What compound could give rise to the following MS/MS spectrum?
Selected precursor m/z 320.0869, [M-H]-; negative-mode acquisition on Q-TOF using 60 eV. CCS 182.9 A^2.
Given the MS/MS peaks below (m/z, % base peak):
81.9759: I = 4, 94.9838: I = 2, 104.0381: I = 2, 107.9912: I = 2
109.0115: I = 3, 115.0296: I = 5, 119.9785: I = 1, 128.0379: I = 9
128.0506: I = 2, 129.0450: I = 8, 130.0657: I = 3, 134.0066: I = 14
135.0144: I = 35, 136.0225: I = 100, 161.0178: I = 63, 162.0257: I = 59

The [M-H]- assignment implies a neutral mass of 320.0869 + 1.0073 = 321.0942 Da.
61 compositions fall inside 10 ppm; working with C18H15N3OS (+1.8 ppm; RDBE 13).
Fragment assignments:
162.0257 C8H6N2S-, loss of C10H8NO
161.0178 C8H5N2S-, loss of C10H9NO
136.0225 C7H6NS-, loss of C11H8N2O
135.0144 C7H5NS-, loss of C11H9N2O
134.0066 C7H4NS-, loss of C11H10N2O
The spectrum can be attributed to N-{3-cyano-4H,5H,6H-cyclopenta[b]thiophen-2-yl}-2-(1H-indol-3-yl)acetamide, C18H15N3OS, N#Cc1c(NC(=O)Cc2c[nH]c3ccccc23)sc2c1CCC2.
